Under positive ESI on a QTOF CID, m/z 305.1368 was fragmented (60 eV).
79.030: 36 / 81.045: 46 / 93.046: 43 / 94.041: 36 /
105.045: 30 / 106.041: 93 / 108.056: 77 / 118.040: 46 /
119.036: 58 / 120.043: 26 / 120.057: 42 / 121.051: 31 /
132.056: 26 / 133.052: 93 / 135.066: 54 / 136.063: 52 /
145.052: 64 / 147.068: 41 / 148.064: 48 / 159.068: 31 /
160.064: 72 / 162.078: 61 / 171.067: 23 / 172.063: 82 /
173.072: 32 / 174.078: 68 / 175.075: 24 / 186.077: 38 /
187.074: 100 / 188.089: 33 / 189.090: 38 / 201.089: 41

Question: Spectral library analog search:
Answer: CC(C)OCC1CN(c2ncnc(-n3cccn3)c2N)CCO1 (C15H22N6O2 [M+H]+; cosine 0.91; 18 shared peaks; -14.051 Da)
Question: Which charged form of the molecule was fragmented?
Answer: [M+H]+
Question: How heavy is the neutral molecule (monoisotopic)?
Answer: 304.1284
Question: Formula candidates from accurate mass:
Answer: C7H22Cl2N8O (+0.5 ppm), C13H21F5S (+3.7 ppm), C13H16N6O3 (+3.7 ppm), C9H22ClFN4O4 (-6.0 ppm), C8H17ClN10O (+6.5 ppm); 38 CHNOPSFCl formulas within 10 ppm
Question: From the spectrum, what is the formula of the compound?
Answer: C13H16N6O3
Question: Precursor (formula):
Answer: C13H17N6O3+
Question: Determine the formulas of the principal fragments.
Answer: 174.078 C8H8N5+; 172.063 C8H6N5+; 162.078 C7H8N5+; 160.064 C7H6N5+; 145.052 C7H5N4+; 133.052 C6H5N4+; 119.036 C5H3N4+; 106.041 C5H4N3+
Question: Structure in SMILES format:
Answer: Nc1c(N2CCOC(CC(=O)O)C2)ncnc1-n1cccn1
